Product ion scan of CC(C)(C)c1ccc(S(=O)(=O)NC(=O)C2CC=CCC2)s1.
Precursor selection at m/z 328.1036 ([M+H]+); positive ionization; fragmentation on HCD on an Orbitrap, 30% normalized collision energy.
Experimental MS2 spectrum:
strong (>30%): 81.0695 [C6H9+] 203.0194 [C8H11O2S2+]
medium (5-30%): 108.0804 [C7H10N+] 109.0644 [C7H9O+] 127.0572 [C7H11S+] 157.0679
weak (<5%): 57.0696 [C4H9+] 105.0695 139.0573 [C8H11S+] 202.0356 [C8H12NOS2+] 220.0463 [C8H14NO2S2+] 221.0303
